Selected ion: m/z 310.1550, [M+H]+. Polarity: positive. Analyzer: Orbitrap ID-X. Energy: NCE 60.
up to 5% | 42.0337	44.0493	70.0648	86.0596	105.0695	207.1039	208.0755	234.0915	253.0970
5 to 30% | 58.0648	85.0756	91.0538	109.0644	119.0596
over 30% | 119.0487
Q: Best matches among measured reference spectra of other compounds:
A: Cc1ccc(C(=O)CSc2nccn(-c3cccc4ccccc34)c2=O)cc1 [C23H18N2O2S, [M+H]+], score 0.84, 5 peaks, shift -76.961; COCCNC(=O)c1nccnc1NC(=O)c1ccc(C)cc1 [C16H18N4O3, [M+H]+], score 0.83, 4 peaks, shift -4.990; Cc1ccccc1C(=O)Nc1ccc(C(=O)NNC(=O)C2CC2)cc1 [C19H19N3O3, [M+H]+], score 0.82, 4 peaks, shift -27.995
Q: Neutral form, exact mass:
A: 309.1477
Q: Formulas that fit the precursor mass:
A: C18H19N3O2 (0.0 ppm), C10H20F5N3O2 (+0.5 ppm), C11H19N9S (-2.2 ppm); 14 CHNOPSFCl formulas within 5 ppm
Q: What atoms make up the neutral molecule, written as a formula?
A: C18H19N3O2
Q: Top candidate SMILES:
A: Cc1ccc(-c2cc(N3CCN(C)CC3)c(C#N)c(=O)o2)cc1
